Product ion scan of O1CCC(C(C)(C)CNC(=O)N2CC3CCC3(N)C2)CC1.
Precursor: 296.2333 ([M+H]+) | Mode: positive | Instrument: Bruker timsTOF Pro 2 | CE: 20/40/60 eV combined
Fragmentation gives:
mz 77.039 intens 14
mz 79.055 intens 23
mz 94.066 intens 9
mz 96.082 intens 41
mz 97.040 intens 50
mz 113.108 intens 70
mz 139.087 intens 25
mz 296.234 intens 100
CCS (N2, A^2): 167.3
